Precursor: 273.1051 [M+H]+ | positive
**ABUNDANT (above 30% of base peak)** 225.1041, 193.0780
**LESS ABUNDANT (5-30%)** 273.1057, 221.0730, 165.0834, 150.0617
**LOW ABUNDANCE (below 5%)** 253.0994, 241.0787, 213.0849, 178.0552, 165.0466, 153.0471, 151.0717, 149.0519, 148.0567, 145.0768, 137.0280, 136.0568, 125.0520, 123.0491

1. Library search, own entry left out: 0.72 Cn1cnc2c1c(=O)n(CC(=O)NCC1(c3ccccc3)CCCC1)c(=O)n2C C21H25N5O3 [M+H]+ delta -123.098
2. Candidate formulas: C12H14F2N2O3 (+2.1 ppm), C15H13FN2O2 (+6.3 ppm), C8H21N2O4PS (+6.8 ppm); 28 CHNOPSFCl formulas within 10 ppm
3. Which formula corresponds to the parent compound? C12H14F2N2O3
4. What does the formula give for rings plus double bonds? 6
5. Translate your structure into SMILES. COC(=O)Nc1ccc(NC(=O)C(C)(C)F)cc1F
6. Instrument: Bruker timsTOF Pro 2
7. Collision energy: stepped 20/40/60 eV
8. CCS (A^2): 161.5
